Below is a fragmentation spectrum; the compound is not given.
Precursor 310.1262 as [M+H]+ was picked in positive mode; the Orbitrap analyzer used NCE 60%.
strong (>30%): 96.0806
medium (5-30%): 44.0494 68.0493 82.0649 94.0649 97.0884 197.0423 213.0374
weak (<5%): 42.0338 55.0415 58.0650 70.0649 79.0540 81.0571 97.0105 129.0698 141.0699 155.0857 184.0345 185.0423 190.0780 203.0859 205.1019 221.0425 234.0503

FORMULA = C19H19NOS
SMILES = CN1CCC(=C2c3ccccc3CC(=O)c3sccc32)CC1
NAME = ketotifen
